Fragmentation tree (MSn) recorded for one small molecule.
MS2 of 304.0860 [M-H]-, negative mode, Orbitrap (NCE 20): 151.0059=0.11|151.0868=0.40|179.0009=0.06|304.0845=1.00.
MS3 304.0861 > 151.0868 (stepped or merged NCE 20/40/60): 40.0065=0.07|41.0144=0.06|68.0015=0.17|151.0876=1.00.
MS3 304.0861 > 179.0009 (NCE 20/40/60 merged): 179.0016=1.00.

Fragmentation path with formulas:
C15H15ClN3O2- -(C7H11NO)-> C8H4ClN2O-
Formula: C15H16ClN3O2
Smiles: O=C(Nc1nnc(-c2ccccc2Cl)o1)C1CCCCC1
